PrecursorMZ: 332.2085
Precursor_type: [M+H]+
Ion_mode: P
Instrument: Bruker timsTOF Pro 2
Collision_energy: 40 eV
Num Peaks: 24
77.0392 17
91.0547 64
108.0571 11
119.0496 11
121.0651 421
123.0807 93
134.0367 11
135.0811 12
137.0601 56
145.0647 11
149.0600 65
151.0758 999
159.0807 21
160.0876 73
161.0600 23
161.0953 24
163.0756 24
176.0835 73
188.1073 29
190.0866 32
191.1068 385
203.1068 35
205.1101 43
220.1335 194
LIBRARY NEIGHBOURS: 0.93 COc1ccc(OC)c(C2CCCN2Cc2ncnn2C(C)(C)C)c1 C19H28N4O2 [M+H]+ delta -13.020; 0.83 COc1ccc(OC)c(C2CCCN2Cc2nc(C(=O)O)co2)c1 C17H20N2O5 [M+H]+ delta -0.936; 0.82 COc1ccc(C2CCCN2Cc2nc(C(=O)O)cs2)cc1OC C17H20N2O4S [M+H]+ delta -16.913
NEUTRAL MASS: 331.2008
CANDIDATE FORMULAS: C9H27ClFN9O (+0.3 ppm), C17H25N5O2 (+1.2 ppm), C17H33NOS2 (+2.6 ppm), C17H30FNO2S (+9.3 ppm); 17 CHNOPSFCl formulas within 10 ppm
FORMULA: C17H25N5O2
FRAGMENTS: 220.1335 C13H18NO2+, 191.1068 C12H15O2+, 151.0758 C9H11O2+, 149.0600 C9H9O2+, 137.0601 C8H9O2+, 123.0807 C8H11O+, 121.0651 C8H9O+, 91.0547 C7H7+
SMILES: C(c1nnnn1CCC)N1CCCC1c1cc(OC)ccc1OC
